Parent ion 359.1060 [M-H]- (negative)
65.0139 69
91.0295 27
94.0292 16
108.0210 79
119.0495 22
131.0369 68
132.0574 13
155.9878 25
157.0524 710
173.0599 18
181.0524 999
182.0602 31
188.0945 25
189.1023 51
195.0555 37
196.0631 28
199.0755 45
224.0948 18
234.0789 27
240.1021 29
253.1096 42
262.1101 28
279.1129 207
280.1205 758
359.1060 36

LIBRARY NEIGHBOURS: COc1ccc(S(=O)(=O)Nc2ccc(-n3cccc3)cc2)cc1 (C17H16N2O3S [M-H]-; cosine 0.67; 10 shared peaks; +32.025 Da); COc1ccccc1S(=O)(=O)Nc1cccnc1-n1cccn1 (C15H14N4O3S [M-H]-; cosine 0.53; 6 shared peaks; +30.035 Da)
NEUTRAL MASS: 360.1144
FORMULA: C18H20N2O4S
GROUPS: lactam, methoxy, aniline nitrogen, sulfonamide, benzene ring
SMILES: COc1ccc(S(=O)(=O)Nc2cccc(N3CCCCC3=O)c2)cc1
INSTRUMENT: Orbitrap ID-X
COLLISION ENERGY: NCE 60
